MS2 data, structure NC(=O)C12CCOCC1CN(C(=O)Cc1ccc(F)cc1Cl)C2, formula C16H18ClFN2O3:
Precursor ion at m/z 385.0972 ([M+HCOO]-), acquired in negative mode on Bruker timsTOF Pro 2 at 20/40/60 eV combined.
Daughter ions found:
m/z;intensidad
126.0558;3
168.9861;18
169.0981;42
339.0910;100
Collision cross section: 194.7
